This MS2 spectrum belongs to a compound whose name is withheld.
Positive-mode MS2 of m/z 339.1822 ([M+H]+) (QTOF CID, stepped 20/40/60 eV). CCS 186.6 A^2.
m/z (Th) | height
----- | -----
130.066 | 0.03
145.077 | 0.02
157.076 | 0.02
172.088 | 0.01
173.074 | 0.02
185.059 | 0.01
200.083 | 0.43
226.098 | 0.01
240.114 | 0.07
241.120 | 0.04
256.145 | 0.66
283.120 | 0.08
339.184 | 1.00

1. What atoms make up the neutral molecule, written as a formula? C19H22N4O2
2. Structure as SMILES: Cc1cc(C(=O)Nc2c(C)c(C(C)(C)C)nn2-c2ccccc2)no1
